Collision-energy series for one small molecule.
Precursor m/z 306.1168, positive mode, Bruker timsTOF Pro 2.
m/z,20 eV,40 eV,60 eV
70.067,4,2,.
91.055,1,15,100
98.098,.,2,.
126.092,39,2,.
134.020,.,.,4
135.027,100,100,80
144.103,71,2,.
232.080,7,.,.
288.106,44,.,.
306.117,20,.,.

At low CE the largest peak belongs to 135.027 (C8H7S+); by high CE, 91.055 (C7H7+) is largest.
{"adduct": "[M+H]+", "formula": "C16H19NO3S", "smiles": "CC(CN(C(=O)C1CSc2ccccc21)C1CC1)C(=O)O", "name": "3-[N-cyclopropyl-1-(2,3-dihydro-1-benzothiophen-3-yl)formamido]-2-methylpropanoic acid"}
